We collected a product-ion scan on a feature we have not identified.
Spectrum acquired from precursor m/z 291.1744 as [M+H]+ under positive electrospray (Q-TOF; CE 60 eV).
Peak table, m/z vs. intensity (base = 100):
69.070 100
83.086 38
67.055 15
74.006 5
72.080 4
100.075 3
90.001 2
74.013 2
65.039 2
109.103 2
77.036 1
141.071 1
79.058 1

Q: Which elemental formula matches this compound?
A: C13H26N2O3S
Q: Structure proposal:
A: CCNC(=O)C(C)NS(=O)(=O)CCC1CCCCC1
Q: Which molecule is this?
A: 2-(2-cyclohexylethanesulfonamido)-N-ethylpropanamide
